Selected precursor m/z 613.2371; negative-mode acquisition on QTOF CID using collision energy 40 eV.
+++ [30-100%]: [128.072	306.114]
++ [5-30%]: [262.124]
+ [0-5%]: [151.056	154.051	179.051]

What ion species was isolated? [2M-H]-. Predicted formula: C16H18FNO4. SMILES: O=C(NC(CC1CC1)C(=O)O)C1COc2cc(F)ccc2C1.
